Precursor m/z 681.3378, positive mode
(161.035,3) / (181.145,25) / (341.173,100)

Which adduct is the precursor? [2M+H]+. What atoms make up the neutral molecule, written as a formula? C17H20N6O2. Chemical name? 4-(4-ethyl-4H-1,2,4-triazol-3-yl)-1-[5-(furan-2-yl)-1H-pyrazole-3-carbonyl]piperidine. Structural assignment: CCn1cnnc1C1CCN(C(=O)c2cc(-c3ccco3)[nH]n2)CC1. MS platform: Bruker timsTOF Pro 2. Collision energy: 20/40/60 eV combined. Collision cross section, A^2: 249.6.
